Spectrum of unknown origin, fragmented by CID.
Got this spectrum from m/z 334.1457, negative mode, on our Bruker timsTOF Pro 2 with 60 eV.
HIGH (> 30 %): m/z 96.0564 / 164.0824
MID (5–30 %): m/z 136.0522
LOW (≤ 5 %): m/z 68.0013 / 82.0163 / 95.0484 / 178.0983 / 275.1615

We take [M-H]-, so the intact neutral weighs 334.1457 + 1.0073 = 335.1530 Da.
formula_candidates=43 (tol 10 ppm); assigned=C14H21N7OS; error=+0.4 ppm; rdbe=8
Breaking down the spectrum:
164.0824 C8H10N3O-, loss of C6H10N4S
96.0564 C4H6N3-, loss of C10H14N4OS
95.0484 C6H7O-, loss of C8H13N7S
Annotation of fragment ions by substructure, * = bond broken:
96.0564 *n1nc(C)nc1C
Spectrum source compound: C(C(=O)Nc1nncs1)N1CCCCC1Cn1nc(C)nc1C, C14H21N7OS.
